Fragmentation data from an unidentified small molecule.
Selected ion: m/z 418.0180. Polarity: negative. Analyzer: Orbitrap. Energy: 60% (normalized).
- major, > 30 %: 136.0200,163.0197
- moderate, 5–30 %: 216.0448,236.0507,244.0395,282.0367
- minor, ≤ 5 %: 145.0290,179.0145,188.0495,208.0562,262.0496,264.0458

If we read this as [M-H]-, the neutral should be 418.0180 + 1.0073 = 419.0253 Da.
Formula: C17H10F5NO4S, +0.5 ppm, RDBE 11 (one of 128 candidates at 5 ppm).
With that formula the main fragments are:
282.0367 C16H6F2NO2-, loss of CH3F3O2S
208.0562 C14H7FN-, loss of C3H2F4O4S
163.0197 C9H4FO2-, loss of C8H5F4NO2S
136.0200 C7H3FNO-, loss of C10H6F4O3S
Substructure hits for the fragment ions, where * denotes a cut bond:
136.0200 *Oc1cc(F)cc(C#N)c1
Best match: (Rac)-PT2399 (C17H10F5NO4S), SMILES N#Cc1cc(F)cc(Oc2ccc(S(=O)(=O)C(F)F)c3c2CC(F)(F)C3O)c1
Chemical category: Organic oxygen compounds > Organooxygen compounds > Ethers
